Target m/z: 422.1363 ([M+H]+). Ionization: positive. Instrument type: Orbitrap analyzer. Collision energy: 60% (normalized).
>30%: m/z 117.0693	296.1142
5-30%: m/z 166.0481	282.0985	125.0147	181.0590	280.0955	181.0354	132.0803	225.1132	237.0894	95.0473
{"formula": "C22H20ClN5O2", "smiles": "Cn1c(=O)[nH]c(=O)c2c1nc(N1CCc3ccccc3C1)n2Cc1ccccc1Cl"}
